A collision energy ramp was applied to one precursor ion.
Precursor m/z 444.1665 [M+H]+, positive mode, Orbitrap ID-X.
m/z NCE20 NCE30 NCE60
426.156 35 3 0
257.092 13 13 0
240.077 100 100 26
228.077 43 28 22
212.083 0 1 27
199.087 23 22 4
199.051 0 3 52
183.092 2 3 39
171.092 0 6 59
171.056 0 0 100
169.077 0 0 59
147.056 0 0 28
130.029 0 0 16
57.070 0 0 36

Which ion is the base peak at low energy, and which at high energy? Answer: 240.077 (C13H10N3O2+) and 171.056 (C10H7N2O+), respectively.
FRAGMENTS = 426.156 C24H20N5O3+; 257.092 C14H13N2O3+; 240.077 C13H10N3O2+; 228.077 C12H10N3O2+; 212.083 C12H10N3O+; 199.087 C12H11N2O+; 199.051 C11H7N2O2+; 183.092 C12H11N2+
FORMULA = C24H21N5O4
NP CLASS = Alkaloids > Anthranilic acid alkaloids > Quinazoline alkaloids
NAME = Cottoquinazoline F
SMILES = CC1NC2N(C1=O)c1ccccc1C21CC2C(=O)N(C)C(O1)c1nc3ccccc3c(=O)n12
